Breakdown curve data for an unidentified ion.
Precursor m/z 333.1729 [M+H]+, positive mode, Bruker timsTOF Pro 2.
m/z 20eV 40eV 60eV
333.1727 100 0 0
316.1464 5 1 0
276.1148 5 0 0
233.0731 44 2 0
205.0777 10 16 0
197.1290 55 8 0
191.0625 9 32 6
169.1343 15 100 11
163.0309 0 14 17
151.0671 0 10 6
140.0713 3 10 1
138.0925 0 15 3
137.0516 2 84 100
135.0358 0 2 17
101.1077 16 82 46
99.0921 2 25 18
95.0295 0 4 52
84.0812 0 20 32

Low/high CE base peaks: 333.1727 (C17H22FN4O2+) / 137.0516 (C7H6FN2+).
Fragments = 233.0731 C12H10FN2O2+, 205.0777 C11H10FN2O+, 191.0625 C10H8FN2O+, 169.1343 C9H17N2O+, 163.0309 C8H4FN2O+, 137.0516 C7H6FN2+, 135.0358 C7H4FN2+, 101.1077 C5H13N2+
Formula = C17H21FN4O2
Smiles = CC1CN(C(=O)CCCc2nc(-c3ccc(F)cc3)no2)CCN1
